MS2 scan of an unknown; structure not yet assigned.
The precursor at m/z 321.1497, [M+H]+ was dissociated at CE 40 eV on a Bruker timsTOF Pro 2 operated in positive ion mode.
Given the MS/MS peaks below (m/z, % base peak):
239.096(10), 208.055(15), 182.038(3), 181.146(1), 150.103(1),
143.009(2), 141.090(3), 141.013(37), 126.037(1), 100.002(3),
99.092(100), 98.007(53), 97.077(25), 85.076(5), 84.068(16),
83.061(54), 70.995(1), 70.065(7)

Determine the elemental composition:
C14H20N6OS
Write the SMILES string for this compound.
CN1CCN(C(=O)NCc2cscn2)CC1c1nccn1C
